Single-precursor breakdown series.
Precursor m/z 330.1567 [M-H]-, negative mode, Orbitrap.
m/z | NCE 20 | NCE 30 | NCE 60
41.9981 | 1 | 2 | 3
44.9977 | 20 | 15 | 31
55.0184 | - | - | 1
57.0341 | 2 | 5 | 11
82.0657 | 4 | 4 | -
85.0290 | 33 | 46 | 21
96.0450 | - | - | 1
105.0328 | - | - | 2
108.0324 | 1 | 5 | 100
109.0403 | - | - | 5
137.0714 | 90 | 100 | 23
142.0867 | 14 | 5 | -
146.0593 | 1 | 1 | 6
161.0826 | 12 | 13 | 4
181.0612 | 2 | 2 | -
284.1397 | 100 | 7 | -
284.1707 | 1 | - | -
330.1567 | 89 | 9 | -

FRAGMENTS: 161.0826 C8H9N4-, 142.0867 C7H12NO2-, 137.0714 C7H9N2O-, 85.0290 C4H5O2-, 57.0341 C3H5O-
FORMULA: C16H21N5O3
SMILES: Cc1nn(C)c2ncc(NC(=O)N3CCOC4(CCOC4)C3)cc12
